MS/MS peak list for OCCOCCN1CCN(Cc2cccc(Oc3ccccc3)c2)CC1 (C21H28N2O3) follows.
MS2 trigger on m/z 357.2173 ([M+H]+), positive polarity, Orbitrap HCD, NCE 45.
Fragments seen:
83.0601 4 C4H7N2+
84.0679 6 C4H8N2+
84.0805 3 C5H10N+
99.0914 18 C5H11N2+
111.0914 10 C6H11N2+
112.0993 7 C6H12N2+
155.0854 4 C12H11+
165.0700 2 C13H9+
168.0572 2 C12H8O+
173.1285 11 C8H17N2O2+
183.0806 100 C13H11O+
357.2181 3 C21H29N2O3+
